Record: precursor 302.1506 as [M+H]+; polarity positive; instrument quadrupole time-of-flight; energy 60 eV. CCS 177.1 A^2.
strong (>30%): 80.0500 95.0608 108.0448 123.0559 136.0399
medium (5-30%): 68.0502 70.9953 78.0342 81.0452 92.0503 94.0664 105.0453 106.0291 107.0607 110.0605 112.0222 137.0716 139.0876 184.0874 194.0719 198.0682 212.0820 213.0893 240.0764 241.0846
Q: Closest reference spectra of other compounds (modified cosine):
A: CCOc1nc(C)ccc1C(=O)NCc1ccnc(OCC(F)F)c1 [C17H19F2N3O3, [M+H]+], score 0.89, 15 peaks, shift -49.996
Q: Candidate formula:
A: C16H19N3O3
Q: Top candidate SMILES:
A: CCOc1nc(C)ccc1C(=O)NCc1ccnc(OC)c1
